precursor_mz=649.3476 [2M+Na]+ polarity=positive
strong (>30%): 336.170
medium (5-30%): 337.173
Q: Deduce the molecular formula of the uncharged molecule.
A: C18H23N3O2
Q: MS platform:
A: Bruker timsTOF Pro 2
Q: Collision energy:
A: stepped 20/40/60 eV
Q: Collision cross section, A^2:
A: 262.9
